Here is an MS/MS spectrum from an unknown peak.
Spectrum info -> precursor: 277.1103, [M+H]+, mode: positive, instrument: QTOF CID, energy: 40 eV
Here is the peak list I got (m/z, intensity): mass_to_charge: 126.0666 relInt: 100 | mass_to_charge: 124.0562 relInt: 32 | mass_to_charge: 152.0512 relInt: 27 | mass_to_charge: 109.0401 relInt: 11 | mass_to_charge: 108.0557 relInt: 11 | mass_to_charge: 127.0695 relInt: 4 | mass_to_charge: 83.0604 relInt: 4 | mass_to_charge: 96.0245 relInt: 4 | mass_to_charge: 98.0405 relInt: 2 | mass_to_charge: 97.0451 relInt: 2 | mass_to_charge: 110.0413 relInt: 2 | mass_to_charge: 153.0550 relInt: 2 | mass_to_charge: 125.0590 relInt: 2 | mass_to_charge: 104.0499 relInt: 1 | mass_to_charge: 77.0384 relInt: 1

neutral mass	276.1023
fragments	152.0512 C8H7FNO+; 126.0666 C5H8N3O+; 124.0562 C7H7FN+; 109.0401 C5H5N2O+; 108.0557 C5H6N3+; 96.0245 C5H3FN+; 83.0604 C4H7N2+
formula	C13H13FN4O2
rdbe	9
smiles	Cc1cc(NC(=O)CCc2cncc(F)c2)nc(=O)[nH]1
